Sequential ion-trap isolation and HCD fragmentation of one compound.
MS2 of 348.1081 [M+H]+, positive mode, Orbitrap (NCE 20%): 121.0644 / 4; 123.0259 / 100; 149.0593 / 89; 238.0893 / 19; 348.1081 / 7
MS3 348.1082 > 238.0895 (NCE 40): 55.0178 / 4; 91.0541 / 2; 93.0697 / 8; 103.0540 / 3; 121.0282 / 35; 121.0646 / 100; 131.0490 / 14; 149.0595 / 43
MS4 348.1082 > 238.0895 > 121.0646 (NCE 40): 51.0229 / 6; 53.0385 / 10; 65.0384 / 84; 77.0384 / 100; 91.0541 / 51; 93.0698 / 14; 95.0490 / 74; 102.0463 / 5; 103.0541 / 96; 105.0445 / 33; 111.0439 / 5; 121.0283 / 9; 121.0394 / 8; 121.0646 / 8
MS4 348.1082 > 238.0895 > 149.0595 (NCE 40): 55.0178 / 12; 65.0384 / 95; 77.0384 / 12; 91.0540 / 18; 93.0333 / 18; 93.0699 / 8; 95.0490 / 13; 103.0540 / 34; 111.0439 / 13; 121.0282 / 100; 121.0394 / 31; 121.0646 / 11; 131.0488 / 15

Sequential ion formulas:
C18H22NO2S2+ -(C6H6S)-> C12H16NO2S+ -(C4H7NOS)-> C8H9O+
C18H22NO2S2+ -(C6H6S)-> C12H16NO2S+ -(C3H7NS)-> C9H9O2+
1. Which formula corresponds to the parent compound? C18H21NO2S2
2. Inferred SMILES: CCOc1ccccc1C(=O)N1CCSC(c2cccs2)CC1
